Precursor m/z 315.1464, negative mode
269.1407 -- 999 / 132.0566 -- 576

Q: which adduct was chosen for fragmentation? [M+HCOO]-
Determine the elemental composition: C15H18N4O
Can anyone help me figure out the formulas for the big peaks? 269.1407 C15H17N4O-, 132.0566 C7H6N3-
Rings/DBs: 9
Proper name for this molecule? 3-[(1RS,1'RS&,2SR,2'RS&)-2'-methyl-[1,1'-bi(cyclopropane)]-2-yl]-1-{pyrazolo[1,5-a]pyridin-3-yl}urea
Output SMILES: CC1CC1C1CC1NC(=O)Nc1cnn2ccccc12
MS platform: Bruker timsTOF Pro 2
CE: 20 eV
CCS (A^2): 181.4
